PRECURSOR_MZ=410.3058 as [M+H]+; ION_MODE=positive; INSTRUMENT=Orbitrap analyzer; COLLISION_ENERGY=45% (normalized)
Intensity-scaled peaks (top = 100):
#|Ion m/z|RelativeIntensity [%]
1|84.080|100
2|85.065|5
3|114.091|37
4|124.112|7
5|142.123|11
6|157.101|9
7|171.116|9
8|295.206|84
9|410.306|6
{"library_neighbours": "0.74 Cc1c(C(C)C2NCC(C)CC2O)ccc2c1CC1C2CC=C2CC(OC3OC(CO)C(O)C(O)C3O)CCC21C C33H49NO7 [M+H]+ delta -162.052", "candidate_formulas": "C27H39NO2 (+1.1 ppm), C22H40ClN5 (+3.2 ppm), C22H39F4NO (+4.3 ppm), C21H41F2NO4 (-4.5 ppm); 14 CHNOPSFCl formulas within 5 ppm", "formula": "C27H39NO2", "fragments": "295.206 C21H27O+, 171.116 C13H15+, 142.123 C8H16NO+, 114.091 C6H12NO+, 84.080 C5H10N+", "class": "Benzenoids > Fluorenes", "groups": "alcohol, secondary amine, benzene ring, piperidine", "smiles": "Cc1c(C(C)C2NCC(C)CC2O)ccc2c1CC1C2CC=C2CC(O)CCC21C", "name": "Veratramine"}
